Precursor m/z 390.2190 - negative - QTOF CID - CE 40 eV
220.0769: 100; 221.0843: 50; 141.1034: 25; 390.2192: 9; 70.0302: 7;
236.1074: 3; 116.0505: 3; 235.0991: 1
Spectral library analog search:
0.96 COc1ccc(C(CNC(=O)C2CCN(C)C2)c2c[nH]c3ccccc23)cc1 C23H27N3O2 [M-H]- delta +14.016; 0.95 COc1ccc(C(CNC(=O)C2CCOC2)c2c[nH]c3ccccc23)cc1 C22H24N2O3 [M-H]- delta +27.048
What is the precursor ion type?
[M-H]-
Formula:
C24H29N3O2
Which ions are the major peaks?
221.0843 C15H11NO-; 220.0769 C15H10NO-; 141.1034 C7H13N2O-
Suggested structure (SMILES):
CCC1NCCC1C(=O)NCC(c1ccc(OC)cc1)c1c[nH]c2ccccc12
